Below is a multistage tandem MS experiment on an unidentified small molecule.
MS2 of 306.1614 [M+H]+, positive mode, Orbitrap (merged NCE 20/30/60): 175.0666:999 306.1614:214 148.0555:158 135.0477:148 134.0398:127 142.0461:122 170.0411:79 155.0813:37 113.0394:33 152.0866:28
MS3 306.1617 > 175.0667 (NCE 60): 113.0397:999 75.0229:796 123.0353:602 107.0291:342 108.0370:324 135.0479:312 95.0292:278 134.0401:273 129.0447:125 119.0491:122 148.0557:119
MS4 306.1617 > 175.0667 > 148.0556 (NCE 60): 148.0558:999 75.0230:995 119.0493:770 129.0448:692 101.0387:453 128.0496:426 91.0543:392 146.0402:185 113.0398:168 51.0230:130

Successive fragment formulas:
C16H21FN3O2+ -(C6H13NO2)-> C10H8FN2+ -(CHN)-> C9H7FN+
Elemental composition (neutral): C16H20FN3O2
Inferred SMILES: OCCC1COCCN1Cc1ccn(-c2cccc(F)c2)n1
